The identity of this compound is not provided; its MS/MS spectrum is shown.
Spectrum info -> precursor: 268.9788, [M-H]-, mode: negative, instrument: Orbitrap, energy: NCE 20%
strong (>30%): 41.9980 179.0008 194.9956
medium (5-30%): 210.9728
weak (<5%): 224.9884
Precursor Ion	C10H6ClN2O3S-
Neutral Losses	CO2 (carbon dioxide) to 224.9884
Formula	C10H7ClN2O3S
Rdbe	8
Groups	carboxylic acid; thioether; benzene ring; aryl chloride
Smiles	O=C(O)CSc1nnc(-c2ccc(Cl)cc2)o1
